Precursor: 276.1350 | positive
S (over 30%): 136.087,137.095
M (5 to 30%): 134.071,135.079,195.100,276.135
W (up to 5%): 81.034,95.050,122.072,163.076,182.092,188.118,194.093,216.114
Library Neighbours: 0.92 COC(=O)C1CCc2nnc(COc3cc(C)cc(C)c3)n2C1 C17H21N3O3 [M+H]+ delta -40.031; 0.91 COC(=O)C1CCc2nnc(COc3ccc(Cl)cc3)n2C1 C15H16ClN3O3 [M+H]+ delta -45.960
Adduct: [M+H]+
Formula: C14H17N3O3
Precursor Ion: C14H18N3O3+
Smiles: COC(=O)C1CCc2nnc(CCc3ccco3)n2C1
Instrument: Bruker timsTOF Pro 2
Collision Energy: 40 eV
Ccs: 160.3
